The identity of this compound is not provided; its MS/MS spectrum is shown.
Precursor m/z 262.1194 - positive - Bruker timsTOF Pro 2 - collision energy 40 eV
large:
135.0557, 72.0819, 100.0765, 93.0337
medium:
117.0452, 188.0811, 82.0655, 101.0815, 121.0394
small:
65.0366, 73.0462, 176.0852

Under [M+H]+, neutral M equals 262.1194 - 1.0073 = 261.1121 Da.
16 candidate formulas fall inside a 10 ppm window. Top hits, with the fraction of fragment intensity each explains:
C13H15N3O3 +3.0 ppm, 96%
C11H12FN7 -6.5 ppm, 77%
C7H16N7O2P +6.9 ppm, 95%
Best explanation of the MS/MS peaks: C13H15N3O3 (+3.0 ppm, RDBE 8).
Explaining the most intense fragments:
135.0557 C7H7N2O+, loss of C6H9NO2
117.0452 C7H5N2+, loss of C6H11NO3
100.0765 C5H10NO+, loss of C8H6N2O2
93.0337 C6H5O+, loss of C7H11N3O2
72.0819 C4H10N+, loss of C9H6N2O3
Portions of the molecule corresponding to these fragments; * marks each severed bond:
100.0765 *CNC1CCOC1
93.0337 *c1cccc(O)c1
Assigned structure Oc1cccc(-c2noc(CNC3CCOC3)n2)c1; molecular formula C13H15N3O3.
